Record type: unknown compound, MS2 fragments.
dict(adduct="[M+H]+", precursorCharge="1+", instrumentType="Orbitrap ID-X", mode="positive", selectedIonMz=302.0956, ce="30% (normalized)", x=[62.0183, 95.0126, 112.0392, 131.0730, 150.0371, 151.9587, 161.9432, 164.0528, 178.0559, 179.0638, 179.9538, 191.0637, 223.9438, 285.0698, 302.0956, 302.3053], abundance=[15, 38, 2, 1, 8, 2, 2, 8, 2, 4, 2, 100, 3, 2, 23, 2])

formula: C15H15N3O2S
smiles: Cn1cc(-c2ccc(CCNC(=O)c3ccoc3)s2)cn1
